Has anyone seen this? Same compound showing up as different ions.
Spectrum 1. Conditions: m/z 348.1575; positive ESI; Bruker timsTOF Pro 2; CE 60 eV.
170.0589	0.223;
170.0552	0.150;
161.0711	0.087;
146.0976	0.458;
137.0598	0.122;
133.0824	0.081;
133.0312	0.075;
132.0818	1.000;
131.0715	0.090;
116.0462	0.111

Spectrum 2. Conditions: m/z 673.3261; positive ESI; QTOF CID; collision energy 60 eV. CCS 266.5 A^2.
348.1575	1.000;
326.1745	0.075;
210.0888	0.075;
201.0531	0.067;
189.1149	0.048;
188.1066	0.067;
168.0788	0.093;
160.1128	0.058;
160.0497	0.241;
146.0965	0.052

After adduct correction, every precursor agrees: 325.1683 from 348.1575 as [M+Na]+; 325.1684 from 673.3261 as [2M+Na]+.
1. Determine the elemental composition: C20H23NO3
2. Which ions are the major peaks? from the [M+Na]+ precursor, 146.0976 C10H12N+; 137.0598 C8H9O2+; 133.0312 C8H5O2+; 132.0818 C9H10N+; 116.0462 C6H7NNa+
3. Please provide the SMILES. COc1cc(C)ccc1OCC(=O)N1c2ccccc2CCC1C
